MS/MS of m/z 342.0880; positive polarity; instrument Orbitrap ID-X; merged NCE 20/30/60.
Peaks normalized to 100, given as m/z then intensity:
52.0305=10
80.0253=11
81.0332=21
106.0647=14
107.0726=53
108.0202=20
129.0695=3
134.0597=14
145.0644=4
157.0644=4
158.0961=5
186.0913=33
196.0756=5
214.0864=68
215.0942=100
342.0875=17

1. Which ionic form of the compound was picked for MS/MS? [M+H]+
2. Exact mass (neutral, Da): 341.0819
3. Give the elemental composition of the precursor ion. C19H17ClNO3+
4. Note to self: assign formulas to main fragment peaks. 215.0942 C13H13NO2+, 214.0864 C13H12NO2+, 107.0726 C7H9N+
5. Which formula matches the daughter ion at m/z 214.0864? C13H12NO2+
6. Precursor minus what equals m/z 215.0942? C6H4ClO
7. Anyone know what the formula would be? C19H16ClNO3
8. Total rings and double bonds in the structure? 12
9. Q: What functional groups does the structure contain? amide; benzene ring; furan; aryl chloride
10. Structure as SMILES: CN(C(=O)c1ccc(COc2ccccc2Cl)o1)c1ccccc1
11. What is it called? 5-((2-Chlorophenoxy)methyl)-N-methyl-N-phenylfuran-2-carboxamide
